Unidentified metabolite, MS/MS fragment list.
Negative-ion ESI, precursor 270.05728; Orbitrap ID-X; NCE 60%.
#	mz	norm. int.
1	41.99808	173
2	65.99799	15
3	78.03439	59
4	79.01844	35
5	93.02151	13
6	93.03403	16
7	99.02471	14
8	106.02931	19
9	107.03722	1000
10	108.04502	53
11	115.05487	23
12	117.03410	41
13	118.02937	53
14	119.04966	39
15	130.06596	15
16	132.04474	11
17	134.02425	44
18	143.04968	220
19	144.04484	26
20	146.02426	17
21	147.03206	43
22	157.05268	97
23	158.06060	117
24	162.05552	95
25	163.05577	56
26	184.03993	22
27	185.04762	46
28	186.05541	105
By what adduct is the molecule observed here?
[M-H]-
Molecular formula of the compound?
C12H11F2NO4
Which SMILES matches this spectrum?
O=C(O)c1cc(NC(=O)C2CC(F)(F)C2)ccc1O
What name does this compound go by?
5-(3,3-difluorocyclobutaneamido)-2-hydroxybenzoic acid
